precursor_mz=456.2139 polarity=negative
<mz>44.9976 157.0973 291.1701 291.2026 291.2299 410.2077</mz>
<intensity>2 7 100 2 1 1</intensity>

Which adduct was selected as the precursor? [M+HCOO]-. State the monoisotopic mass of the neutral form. 411.2158. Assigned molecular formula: C23H29N3O4. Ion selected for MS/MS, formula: C24H30N3O6-. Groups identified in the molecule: methoxy, urea, carbamate, benzene ring. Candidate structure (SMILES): COc1ccc(CCNC(=O)NC2CCCC(OC(=O)Nc3ccccc3)C2)cc1. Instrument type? Orbitrap ID-X. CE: 20% (normalized).
